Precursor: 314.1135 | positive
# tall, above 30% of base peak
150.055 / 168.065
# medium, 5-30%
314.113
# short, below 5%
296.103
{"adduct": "[M+H]+", "formula": "C16H15N3O4", "smiles": "Cc1cc(C)c(C(=O)Nc2ccc3c(c2)NC(=O)CO3)c(=O)[nH]1", "instrument": "Orbitrap ID-X", "collision_energy": "NCE 15"}
